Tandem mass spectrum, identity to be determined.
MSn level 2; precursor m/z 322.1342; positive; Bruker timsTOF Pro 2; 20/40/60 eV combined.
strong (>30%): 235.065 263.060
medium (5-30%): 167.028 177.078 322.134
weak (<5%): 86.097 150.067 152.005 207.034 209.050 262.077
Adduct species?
[M+H]+
If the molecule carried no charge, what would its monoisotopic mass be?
321.1259
The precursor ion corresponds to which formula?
C14H20N5O2S+
What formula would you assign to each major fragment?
263.060 C11H11N4O2S+, 235.065 C10H11N4OS+, 207.034 C8H7N4OS+, 177.078 C8H9N4O+
The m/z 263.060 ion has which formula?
C11H11N4O2S+
Loss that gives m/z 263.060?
C3H9N
Give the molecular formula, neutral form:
C14H19N5O2S
Q: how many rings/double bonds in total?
8
Detected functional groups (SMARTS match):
amide; methoxy; thioether; pyridine
Suggested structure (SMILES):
COc1ccc(-n2cnnc2SC(C)C(=O)NC(C)C)cn1
